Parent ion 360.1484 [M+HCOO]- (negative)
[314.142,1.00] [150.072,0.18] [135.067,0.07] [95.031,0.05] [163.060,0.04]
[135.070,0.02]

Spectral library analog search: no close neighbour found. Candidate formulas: C16H18FN5O (+2.1 ppm), C8H22FN7O3S (+4.2 ppm), C12H26FNO5S (-4.4 ppm), C14H28Cl2FNO (-9.5 ppm); 34 CHNOPSFCl formulas within 10 ppm. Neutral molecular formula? C16H18FN5O. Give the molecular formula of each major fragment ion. 314.142 C16H17FN5O-; 150.072 C9H9FN-; 135.067 C6H7N4-. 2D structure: O=C(NCc1nnc2n1CCC2)NC1(c2cccc(F)c2)CC1. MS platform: Bruker timsTOF Pro 2. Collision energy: stepped 20/40/60 eV. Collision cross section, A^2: 183.6.
